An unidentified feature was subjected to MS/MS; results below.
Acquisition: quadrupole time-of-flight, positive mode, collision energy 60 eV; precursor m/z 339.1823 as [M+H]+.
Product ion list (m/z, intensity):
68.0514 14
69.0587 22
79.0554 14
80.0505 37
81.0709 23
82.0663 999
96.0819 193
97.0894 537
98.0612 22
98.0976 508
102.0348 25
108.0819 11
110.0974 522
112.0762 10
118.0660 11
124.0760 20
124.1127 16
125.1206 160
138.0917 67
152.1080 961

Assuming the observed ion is [M+H]+, M is 339.1823 - 1.0073 = 338.1750 Da.
formula_candidates=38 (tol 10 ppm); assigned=C19H22N4O2; error=+2.2 ppm; rdbe=11
Fragment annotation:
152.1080 C9H14NO+, loss of C10H9N3O
110.0974 C7H12N+, loss of C12H11N3O2
98.0976 C6H12N+, loss of C13H11N3O2
97.0894 C6H11N+, loss of C13H12N3O2
82.0663 C5H8N+, loss of C14H15N3O2
Name: 4-[(1-oxo-1-{2-[(1H-pyrazol-1-yl)methyl]piperidin-1-yl}propan-2-yl)oxy]benzonitrile; Formula: C19H22N4O2; SMILES: CC(Oc1ccc(C#N)cc1)C(=O)N1CCCCC1Cn1cccn1
Heads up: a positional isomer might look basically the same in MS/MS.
